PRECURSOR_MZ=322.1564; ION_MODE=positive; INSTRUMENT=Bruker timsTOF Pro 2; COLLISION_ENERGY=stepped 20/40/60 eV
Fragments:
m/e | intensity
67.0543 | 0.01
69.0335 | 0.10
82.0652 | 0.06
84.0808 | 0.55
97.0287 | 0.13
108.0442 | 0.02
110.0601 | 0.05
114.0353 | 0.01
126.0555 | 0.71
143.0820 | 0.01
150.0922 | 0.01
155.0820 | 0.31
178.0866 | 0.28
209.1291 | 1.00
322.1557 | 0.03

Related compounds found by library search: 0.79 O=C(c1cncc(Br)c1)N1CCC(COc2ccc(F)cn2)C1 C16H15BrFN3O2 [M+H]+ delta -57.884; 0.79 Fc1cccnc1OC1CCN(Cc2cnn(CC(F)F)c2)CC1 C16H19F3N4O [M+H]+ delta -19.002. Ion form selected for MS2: [M+H]+. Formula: C16H20FN3O3. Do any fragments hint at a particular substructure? 84.0808 = tetrahydropyridinium (piperidine type). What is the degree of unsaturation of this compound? 8. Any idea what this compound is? 1-{3-[(3-fluoropyridin-2-yl)oxy]piperidine-1-carbonyl}-N-methylcyclopropane-1-carboxamide. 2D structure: CNC(=O)C1(C(=O)N2CCCC(Oc3ncccc3F)C2)CC1.
